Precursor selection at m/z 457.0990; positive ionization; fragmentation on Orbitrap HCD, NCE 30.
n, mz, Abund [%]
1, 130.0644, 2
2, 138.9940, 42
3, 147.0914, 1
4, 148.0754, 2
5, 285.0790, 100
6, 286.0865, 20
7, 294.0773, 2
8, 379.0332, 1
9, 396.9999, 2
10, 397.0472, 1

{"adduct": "[M+H]+", "formula": "C23H21ClN2O4S", "fragments": "285.0790 C16H14ClN2O+, 138.9940 C7H4ClO+", "smiles": "COc1ccc(S(=O)(=O)N2CCCc3cc(NC(=O)c4ccccc4Cl)ccc32)cc1", "name": "2-chloro-N-[1-(4-methoxybenzenesulfonyl)-1,2,3,4-tetrahydroquinolin-6-yl]benzamide"}
